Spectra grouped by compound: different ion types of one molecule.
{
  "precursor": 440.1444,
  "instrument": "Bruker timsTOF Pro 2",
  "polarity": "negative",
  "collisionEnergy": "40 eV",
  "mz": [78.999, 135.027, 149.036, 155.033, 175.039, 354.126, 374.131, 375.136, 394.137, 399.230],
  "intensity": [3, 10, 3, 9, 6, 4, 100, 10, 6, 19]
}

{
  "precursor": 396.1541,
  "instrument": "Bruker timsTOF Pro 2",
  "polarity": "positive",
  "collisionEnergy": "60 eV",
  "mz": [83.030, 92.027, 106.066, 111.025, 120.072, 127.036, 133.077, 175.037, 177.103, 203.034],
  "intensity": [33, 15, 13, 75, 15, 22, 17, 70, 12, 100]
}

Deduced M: 395.1462 from 440.1444 as [M+HCOO]-; 395.1468 from 396.1541 as [M+H]+.
Formula	C19H20F3N3O3
Fragments	from the [M+H]+ precursor, 175.037 C8H6F3O+, 133.077 C8H9N2+, 83.030 C2H5F2O+
Smiles	c1(CNC(=O)c2cccc(OCC(F)(F)F)c2)cccc(N2CCOCC2)n1
